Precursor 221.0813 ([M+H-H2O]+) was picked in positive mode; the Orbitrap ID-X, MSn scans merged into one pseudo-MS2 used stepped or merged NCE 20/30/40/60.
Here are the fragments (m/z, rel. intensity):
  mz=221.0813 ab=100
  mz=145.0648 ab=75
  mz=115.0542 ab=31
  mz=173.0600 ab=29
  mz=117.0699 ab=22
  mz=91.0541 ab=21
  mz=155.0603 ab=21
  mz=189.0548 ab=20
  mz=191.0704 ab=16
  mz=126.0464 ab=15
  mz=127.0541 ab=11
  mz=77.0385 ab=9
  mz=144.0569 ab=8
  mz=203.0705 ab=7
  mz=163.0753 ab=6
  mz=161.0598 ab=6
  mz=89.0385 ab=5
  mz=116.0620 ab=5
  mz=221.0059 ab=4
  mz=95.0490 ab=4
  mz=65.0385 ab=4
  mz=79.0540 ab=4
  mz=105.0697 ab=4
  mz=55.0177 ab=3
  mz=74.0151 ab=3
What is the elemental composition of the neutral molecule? C12H14O5
Annotated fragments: 173.0600 C11H9O2+; 145.0648 C10H9O+; 91.0541 C7H7+
Assigned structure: COc1cc2c(c(O)c1CO)C(=O)CCC2O
